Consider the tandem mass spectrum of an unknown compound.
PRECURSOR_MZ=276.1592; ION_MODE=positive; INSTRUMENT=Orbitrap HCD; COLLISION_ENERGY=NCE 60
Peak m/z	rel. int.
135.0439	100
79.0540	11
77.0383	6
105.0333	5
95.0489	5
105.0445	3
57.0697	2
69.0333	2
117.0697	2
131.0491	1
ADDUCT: [M+H]+
FRAGMENTS: 135.0439 C8H7O2+, 79.0540 C6H7+, 77.0383 C6H5+
FORMULA: C16H21NO3
RDBE: 7
CLASS: Organoheterocyclic compounds / Benzodioxoles
GROUPS: amide, benzene ring
SMILES: C(=O)(CCC=Cc1ccc2c(c1)OCO2)NCC(C)C
